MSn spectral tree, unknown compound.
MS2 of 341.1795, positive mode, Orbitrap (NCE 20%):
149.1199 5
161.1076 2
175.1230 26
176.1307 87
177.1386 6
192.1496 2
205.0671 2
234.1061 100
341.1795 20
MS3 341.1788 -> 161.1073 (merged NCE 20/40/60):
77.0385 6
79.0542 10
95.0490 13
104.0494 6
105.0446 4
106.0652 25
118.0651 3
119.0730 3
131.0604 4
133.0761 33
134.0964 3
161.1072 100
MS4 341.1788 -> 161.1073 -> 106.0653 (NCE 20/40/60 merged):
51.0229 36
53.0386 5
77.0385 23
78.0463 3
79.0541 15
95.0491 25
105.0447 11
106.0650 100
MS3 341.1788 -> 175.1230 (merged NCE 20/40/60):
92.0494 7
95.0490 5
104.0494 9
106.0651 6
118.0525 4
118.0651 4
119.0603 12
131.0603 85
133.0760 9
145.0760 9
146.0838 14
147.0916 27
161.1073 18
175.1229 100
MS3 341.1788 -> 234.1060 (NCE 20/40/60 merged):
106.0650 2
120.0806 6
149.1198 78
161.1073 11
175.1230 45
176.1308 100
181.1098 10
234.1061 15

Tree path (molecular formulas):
C19H25N4S+ -(C9H12N2S)-> C10H13N2+ -(C3H5N)-> C7H8N+
C19H25N4S+ -(C8H10N2S)-> C11H15N2+
C19H25N4S+ -(C7H9N)-> C12H16N3S+
adduct	[M+H]+
formula	C19H24N4S
smiles	CCN(CC)c1ccc(C=NNC(=S)Nc2cccc(C)c2)cc1
